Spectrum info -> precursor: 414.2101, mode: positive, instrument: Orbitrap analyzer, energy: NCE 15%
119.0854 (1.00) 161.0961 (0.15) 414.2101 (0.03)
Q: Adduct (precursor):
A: [M+H]+
Q: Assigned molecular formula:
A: C24H31NO3S
Q: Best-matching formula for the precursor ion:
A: C24H32NO3S+
Q: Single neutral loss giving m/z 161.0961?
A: C13H19NO2S
Q: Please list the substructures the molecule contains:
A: amide; sulfone; benzene ring
Q: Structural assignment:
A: CCc1ccc(CN(C(=O)c2ccc(C(C)(C)C)cc2)C2CCS(=O)(=O)C2)cc1
